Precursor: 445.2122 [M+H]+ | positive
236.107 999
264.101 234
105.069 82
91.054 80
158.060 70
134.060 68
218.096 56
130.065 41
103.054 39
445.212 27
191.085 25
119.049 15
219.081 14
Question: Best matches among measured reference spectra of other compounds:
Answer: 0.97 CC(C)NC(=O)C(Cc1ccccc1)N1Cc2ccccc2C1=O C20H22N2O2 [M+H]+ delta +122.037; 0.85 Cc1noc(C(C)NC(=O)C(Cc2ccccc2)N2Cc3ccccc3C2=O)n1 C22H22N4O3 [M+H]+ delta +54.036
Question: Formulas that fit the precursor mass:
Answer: C27H28N2O4 (0.0 ppm), C14H33ClN8O4S (+3.4 ppm), C26H33ClO4 (-4.1 ppm); 81 CHNOPSFCl formulas within 5 ppm
Question: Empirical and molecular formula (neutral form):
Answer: C27H28N2O4
Question: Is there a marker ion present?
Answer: 91.054 = benzyl/tropylium
Question: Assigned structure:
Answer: COc1ccc(CCNC(=O)C(Cc2ccccc2)N2Cc3ccccc3C2=O)cc1OC
Question: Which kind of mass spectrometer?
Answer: Orbitrap ID-X
Question: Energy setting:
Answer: stepped or merged NCE 15/20/30/60
